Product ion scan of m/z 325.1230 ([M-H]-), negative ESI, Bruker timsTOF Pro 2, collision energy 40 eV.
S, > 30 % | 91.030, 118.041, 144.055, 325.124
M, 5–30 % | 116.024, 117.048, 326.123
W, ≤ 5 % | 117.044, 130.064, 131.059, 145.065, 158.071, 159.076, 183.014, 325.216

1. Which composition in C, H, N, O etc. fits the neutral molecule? C18H19ClN4
2. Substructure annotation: tertiary amine; nitrile; benzene ring; pyridine; piperidine; aryl chloride
3. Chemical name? 6-({1-[(4-chlorophenyl)methyl]piperidin-4-yl}amino)pyridine-3-carbonitrile
4. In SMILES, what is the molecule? c1cc(NC2CCN(Cc3ccc(Cl)cc3)CC2)ncc1C#N
